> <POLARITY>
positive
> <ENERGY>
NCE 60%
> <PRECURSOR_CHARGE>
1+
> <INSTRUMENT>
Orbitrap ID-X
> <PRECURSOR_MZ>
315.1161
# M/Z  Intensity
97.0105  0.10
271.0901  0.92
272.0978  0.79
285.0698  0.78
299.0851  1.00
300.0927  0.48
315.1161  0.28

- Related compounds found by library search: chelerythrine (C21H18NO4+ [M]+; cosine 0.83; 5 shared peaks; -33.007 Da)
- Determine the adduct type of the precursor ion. [M+H]+
- Which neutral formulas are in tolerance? C17H18N2O2S (-0.2 ppm), C12H21F2O5P (-2.0 ppm), C25H14 (-2.3 ppm), C10H18N8S2 (-2.4 ppm), C10H21ClFN4O2P (+4.3 ppm); 25 CHNOPSFCl formulas within 5 ppm
- Give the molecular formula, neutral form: C17H18N2O2S
- Which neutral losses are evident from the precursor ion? CH3 (a methyl radical) to 300.0927
- How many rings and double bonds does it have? 10
- Structure, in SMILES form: Cc1csc(C(=O)NCC(O)c2cn(C)c3ccccc23)c1
